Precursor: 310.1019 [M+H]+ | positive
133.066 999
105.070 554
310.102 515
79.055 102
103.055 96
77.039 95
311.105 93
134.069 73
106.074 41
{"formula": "C17H15N3OS", "precursor_ion": "C17H16N3OS+", "fragments": "133.066 C9H9O+, 105.070 C8H9+, 79.055 C6H7+", "diagnostic_ions": "77.039 = phenyl", "smiles": "c1cc(C)c(C(=O)Nc2nc(-c3ccccc3)ns2)cc1C", "instrument": "Bruker timsTOF Pro 2", "collision_energy": "20/40/60 eV combined", "ccs": "175.4"}
